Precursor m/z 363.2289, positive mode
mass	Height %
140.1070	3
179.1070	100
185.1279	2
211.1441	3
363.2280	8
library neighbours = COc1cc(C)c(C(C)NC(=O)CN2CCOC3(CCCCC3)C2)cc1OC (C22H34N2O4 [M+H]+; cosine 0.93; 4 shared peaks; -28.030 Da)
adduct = [M+H]+
candidate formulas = C20H30N2O4 (+2.9 ppm), C18H32F2N2OS (+3.5 ppm), C15H28F2N6O2 (-7.1 ppm); 31 CHNOPSFCl formulas within 10 ppm
formula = C20H30N2O4
fragments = 179.1070 C11H15O2+; 140.1070 C8H14NO+
smiles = COc1cc(C)c(C(C)NC(=O)CN2CCOC3(CCC3)C2)cc1OC
instrument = Bruker timsTOF Pro 2
collision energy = 20 eV
ccs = 191.1
